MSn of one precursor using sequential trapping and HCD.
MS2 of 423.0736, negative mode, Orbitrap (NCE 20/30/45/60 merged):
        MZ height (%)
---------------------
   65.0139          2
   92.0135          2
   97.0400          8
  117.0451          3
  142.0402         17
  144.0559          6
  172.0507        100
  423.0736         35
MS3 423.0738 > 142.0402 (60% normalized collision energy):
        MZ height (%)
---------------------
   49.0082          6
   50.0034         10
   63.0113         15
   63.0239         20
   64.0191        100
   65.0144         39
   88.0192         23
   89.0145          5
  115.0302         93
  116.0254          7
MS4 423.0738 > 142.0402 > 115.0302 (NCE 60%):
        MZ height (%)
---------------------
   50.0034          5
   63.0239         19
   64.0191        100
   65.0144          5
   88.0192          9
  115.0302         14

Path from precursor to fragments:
C18H14F3N4O3S- -(C10H10F3NO3S)-> C8H4N3- -(CHN)-> C7H3N2-
Which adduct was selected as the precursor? [M-H]-. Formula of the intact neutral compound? C18H15F3N4O3S. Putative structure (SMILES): O=S(=O)(NCCn1ccn2nc(-c3ccco3)cc12)c1ccc(C(F)(F)F)cc1.
